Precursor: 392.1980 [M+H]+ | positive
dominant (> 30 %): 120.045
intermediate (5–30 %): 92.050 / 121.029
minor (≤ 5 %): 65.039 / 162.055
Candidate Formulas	C12H30FN5O6S (+1.6 ppm), C16H30F4NO3P (+2.0 ppm), C23H25N3O3 (+2.9 ppm); 78 CHNOPSFCl formulas within 10 ppm
Formula	C23H25N3O3
Fragments	162.055 C9H8NO2+; 120.045 C7H6NO+; 92.050 C6H6N+
Smiles	O=C(c1ccc(NC(C)=O)cc1)N1CCC(c2c[nH]c3ccc(OC)cc23)CC1
Name	N-{4-[4-(5-methoxy-1H-indol-3-yl)piperidine-1-carbonyl]phenyl}acetamide
Instrument	Bruker timsTOF Pro 2
Collision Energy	60 eV
Ccs	206.7
